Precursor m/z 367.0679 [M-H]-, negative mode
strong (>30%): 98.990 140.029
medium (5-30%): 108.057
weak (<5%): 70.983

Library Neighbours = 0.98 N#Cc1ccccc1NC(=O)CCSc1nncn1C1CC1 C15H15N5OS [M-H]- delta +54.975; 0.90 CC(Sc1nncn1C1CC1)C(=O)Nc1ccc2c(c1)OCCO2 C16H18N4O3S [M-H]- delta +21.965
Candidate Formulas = C15H14F2N4O3S (-0.8 ppm), C9H15F2N8O2PS (+2.0 ppm), C18H8N8O2 (-5.0 ppm), C12H13ClF4N6O (-6.4 ppm), C20H16O5S (+9.1 ppm); 160 CHNOPSFCl formulas within 10 ppm
Formula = C15H14F2N4O3S
Fragments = 140.029 C5H6N3S-; 108.057 C5H6N3-
Rdbe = 10
Smiles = O=C(CSc1nncn1C1CC1)NC(=O)c1ccc(OC(F)F)cc1
Instrument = Bruker timsTOF Pro 2
Collision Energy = 40 eV
Ccs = 183.8
